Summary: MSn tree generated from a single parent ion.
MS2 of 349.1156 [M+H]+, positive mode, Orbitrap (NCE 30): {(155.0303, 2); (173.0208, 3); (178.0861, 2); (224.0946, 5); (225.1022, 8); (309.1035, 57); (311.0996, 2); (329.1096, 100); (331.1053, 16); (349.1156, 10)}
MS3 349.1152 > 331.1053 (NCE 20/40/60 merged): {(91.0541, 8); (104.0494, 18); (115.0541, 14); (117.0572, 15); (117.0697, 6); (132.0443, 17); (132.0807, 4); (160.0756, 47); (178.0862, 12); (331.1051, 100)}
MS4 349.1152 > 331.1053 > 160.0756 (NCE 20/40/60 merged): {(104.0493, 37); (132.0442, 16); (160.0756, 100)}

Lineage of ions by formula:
C18H16F3N2O2+ -(H2O)-> C18H14F3N2O+ -(C8H4F3N)-> C10H10NO+
1. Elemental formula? C18H15F3N2O2
2. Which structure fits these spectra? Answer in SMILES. O=C(Nc1cccc(N2CCCC2=O)c1)c1ccc(C(F)(F)F)cc1
